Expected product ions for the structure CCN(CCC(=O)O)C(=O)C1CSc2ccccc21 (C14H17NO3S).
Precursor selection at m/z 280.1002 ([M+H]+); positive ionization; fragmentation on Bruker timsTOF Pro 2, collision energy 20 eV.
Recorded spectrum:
mass/charge & intensity & assignment \\
100.0766 & 7 & C5H10NO+ \\
118.0874 & 58 & C5H12NO2+ \\
135.0270 & 100 & C8H7S+ \\
220.0798 & 10 & C12H14NOS+ \\
262.0899 & 17 & C14H16NO2S+ \\
280.1013 & 24 & C14H18NO3S+ \\
CCS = 158.5
